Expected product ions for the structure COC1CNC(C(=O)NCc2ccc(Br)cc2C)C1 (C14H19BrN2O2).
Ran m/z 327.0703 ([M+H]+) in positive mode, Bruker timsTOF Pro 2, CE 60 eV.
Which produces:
68.051 22 C4H6N+
77.040 6 C6H5+
78.048 24
100.077 21 C5H10NO+
103.055 42 C8H7+
104.063 68 C8H8+
182.981 100 C8H8Br+
Collision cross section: 173.8
